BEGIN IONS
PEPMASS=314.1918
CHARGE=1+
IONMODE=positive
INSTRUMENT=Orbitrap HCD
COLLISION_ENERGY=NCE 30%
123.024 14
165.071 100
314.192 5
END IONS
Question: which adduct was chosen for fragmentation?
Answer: [M+H]+
Question: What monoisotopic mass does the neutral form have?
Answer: 313.1842
Question: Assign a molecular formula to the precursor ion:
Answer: C20H25FNO+
Question: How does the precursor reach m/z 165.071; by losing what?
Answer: C10H15N
Question: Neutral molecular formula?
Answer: C20H24FNO
Question: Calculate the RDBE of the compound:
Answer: 9
Question: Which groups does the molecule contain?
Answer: ketone, tertiary amine, benzene ring, aryl fluoride
Question: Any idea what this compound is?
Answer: 4-[ethyl(2-phenylethyl)amino]-1-(4-fluorophenyl)-1-butanone
Question: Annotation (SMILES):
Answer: CCN(CCCC(=O)c1ccc(F)cc1)CCc1ccccc1
